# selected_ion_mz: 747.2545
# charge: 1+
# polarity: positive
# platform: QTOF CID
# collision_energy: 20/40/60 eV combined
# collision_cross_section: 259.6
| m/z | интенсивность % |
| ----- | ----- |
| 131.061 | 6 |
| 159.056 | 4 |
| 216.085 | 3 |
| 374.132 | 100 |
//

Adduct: [2M+H]+
Formula: C19H17F2N3O3
Fragments: 131.061 C8H7N2+
Rdbe: 12
Smiles: O=C(O)CCN(Cc1cccc(F)c1F)C(=O)Cc1c[nH]c2ncccc12
